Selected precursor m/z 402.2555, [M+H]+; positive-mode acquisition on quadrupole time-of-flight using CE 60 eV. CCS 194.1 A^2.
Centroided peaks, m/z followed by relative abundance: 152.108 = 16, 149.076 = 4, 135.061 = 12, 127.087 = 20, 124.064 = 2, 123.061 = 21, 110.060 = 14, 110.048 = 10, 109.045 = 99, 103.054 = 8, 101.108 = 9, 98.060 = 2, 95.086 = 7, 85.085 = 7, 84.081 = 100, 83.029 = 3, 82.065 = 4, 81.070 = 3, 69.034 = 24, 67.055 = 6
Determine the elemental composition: C23H32FN3O2
Connectivity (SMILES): O=C(NCC1(c2cccc(F)c2)CCCCC1)NC1CCN(C(=O)C2CC2)CC1
